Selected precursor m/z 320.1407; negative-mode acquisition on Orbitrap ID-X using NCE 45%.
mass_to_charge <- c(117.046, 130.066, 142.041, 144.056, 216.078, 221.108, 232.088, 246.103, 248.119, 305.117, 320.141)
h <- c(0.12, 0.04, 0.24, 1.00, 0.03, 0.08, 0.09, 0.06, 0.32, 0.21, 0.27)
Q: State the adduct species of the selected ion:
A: [M-H]-
Q: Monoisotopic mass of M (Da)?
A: 321.1477
Q: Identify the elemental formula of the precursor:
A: C19H18N3O2-
Q: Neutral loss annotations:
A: CH3 (a methyl radical) to 305.117
Q: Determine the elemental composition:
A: C19H19N3O2
Q: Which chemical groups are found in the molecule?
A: ester; benzene ring; pyrimidine
Q: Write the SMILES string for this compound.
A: c1ccccc1C(C)Nc1nc(C(=O)OCC)nc2ccccc12
